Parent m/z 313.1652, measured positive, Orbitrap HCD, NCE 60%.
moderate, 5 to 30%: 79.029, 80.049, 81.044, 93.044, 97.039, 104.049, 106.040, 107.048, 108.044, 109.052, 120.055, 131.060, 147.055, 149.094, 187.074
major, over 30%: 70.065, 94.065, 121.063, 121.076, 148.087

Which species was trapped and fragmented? [M+H]+
Exact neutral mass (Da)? 312.1586
Calculated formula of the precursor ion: C17H21N4O2+
Which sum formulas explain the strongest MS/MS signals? 148.087 C8H10N3+, 121.063 C6H7N3+, 70.065 C4H8N+
Fragment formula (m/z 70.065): C4H8N+
Which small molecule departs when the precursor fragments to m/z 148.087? C9H11NO2
Which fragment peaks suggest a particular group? 70.065 = pyrrolinium (proline/pyrrolidine immonium)
Which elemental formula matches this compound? C17H20N4O2
Total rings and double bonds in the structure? 10
Which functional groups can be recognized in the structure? amide, aniline nitrogen, benzene ring, pyrrolidine
Predicted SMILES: CCOc1ccc(NC(=O)c2cncc(N3CCCC3)n2)cc1
